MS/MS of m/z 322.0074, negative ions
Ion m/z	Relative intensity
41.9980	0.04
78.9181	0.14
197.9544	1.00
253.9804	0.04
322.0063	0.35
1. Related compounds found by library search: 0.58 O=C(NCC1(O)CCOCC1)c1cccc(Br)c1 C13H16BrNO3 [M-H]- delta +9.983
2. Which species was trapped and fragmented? [M-H]-
3. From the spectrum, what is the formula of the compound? C14H14BrNO3
4. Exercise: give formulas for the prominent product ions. 253.9804 C10H9BrNO2-; 197.9544 C7H5BrNO-; 78.9181 Br-; 41.9980 CNO-
5. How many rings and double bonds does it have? 8
6. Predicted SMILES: O=C(NCCC(O)c1ccoc1)c1cccc(Br)c1
7. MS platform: Orbitrap ID-X
8. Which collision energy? 20% (normalized)
